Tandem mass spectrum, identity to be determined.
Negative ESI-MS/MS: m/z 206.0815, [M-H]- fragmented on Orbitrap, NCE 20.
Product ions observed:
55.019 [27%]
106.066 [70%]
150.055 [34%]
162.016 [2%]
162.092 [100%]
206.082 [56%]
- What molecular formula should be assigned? C11H13NO3
- Give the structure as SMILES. CCC(=O)Nc1ccc(C)cc1C(=O)O
